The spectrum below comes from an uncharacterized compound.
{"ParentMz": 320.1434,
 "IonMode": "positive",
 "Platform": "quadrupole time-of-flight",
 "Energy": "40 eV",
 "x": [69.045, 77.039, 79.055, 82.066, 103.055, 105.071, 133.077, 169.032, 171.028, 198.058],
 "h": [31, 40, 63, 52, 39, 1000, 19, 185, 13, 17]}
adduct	[M+H]+
formula	C16H21N3O2S
smiles	Cc1ccc(S(=O)(=O)N2CCC(n3ccnc3)CC2)c(C)c1
